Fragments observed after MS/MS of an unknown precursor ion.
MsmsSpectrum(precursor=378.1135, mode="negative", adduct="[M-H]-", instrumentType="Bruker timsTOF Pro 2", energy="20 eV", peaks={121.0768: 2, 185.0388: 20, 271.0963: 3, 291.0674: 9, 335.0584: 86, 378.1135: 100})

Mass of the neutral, [M-H]- basis: 378.1135 + 1.0073 = 379.1208 Da
With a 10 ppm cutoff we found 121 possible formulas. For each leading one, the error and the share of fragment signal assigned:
C10H21N9O3S2 -0.3 ppm, 100%
C13H17F4N7S +1.4 ppm, 100%
C17H21N3O5S +1.5 ppm, 100%
C15H23F2N3O2S2 +2.1 ppm, 100%
Explained-intensity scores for C17H21N3O5S and C10H21N9O3S2 are indistinguishable; the molecular formula is C17H21N3O5S (+1.5 ppm, RDBE 9).
Going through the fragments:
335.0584 C14H13N3O5S-, loss of C3H7
185.0388 C7H9N2O2S-, loss of C10H11NO3
Putative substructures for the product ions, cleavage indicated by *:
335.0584 *Oc1c(NS(=O)(=O)c2c(C3CC3)cnn2C)cccc1C(=O)O
185.0388 *S(=O)(=O)c1c(C2CC2)cnn1C
Result: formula C17H21N3O5S, SMILES CC(C)Oc1c(NS(=O)(=O)c2c(C3CC3)cnn2C)cccc1C(=O)O
